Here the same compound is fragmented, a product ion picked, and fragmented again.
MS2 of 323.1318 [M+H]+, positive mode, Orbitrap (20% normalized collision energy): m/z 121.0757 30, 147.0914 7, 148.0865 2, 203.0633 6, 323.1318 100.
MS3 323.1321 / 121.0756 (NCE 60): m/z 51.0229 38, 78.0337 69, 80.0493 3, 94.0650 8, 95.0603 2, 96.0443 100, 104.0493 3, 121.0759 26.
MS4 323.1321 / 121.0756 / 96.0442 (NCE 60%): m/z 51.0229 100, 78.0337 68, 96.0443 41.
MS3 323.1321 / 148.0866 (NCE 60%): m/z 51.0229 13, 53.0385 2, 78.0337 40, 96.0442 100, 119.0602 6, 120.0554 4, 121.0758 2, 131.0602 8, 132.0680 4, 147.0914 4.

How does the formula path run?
C18H19N4S+, minus C11H10N2S gives C7H9N2+
C18H19N4S+, minus C10H9NS gives C8H10N3+
Proposed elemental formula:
C18H18N4S
Q: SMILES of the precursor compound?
c1ccc(-c2csc(N3CCN(c4ccccn4)CC3)n2)cc1
